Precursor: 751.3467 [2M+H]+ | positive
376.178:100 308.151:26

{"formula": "C21H21N5O2", "smiles": "Cc1nc(-c2cccc(NC(=O)Cc3ccc(NC(=O)C4CC4)cc3)c2)n[nH]1", "instrument": "Bruker timsTOF Pro 2", "collision_energy": "40 eV", "ccs": "272.3"}
